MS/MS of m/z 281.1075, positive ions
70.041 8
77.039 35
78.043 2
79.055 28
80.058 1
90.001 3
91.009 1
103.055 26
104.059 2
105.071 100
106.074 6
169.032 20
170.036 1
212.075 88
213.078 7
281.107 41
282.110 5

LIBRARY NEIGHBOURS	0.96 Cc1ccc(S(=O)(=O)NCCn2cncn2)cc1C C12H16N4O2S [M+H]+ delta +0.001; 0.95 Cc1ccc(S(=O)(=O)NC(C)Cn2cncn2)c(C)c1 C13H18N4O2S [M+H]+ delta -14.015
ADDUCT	[M+H]+
CANDIDATE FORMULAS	C12H16N4O2S (+3.0 ppm), C17H13FN2O (-3.5 ppm), C10H18FN2O4P (+5.0 ppm), C15H18FO2P (-9.4 ppm); 31 CHNOPSFCl formulas within 10 ppm
FORMULA	C12H16N4O2S
PRECURSOR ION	C12H17N4O2S+
DIAGNOSTIC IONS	77.039 = phenyl
RDBE	7
GROUPS	sulfonamide; benzene ring
SMILES	CCc1ccccc1S(=O)(=O)NCCn1cnnc1
INSTRUMENT	Bruker timsTOF Pro 2
COLLISION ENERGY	20/40/60 eV combined
CCS	164.5
